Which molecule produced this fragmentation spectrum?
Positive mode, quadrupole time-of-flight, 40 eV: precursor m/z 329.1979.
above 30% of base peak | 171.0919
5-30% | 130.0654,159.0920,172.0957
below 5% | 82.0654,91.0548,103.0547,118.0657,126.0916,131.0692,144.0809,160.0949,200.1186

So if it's [M+H]+, the molecule itself is 329.1979 - 1.0073 = 328.1906 Da.
Against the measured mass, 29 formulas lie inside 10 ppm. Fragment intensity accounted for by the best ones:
C9H26FN8O2P +1.8 ppm, 86%
C18H24N4O2 +2.1 ppm, 98%
C10H28N6O4S +4.1 ppm, 59%
Final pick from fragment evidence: C18H24N4O2, at +2.1 ppm, RDBE 9.
Here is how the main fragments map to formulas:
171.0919 C11H11N2+, loss of C7H14N2O2
159.0920 C10H11N2+, loss of C8H14N2O2
118.0657 C8H8N+, loss of C10H17N3O2
Assign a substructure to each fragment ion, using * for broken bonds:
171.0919 *Cc1cnc(C)n1-c1ccccc1
159.0920 *c1cnc(C)n1-c1ccccc1
It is 4-({[(2-methyl-1-phenyl-1H-imidazol-5-yl)methyl]amino}methyl)oxane-4-carboxamide, C18H24N4O2; SMILES string Cc1ncc(CNCC2(C(N)=O)CCOCC2)n1-c1ccccc1.
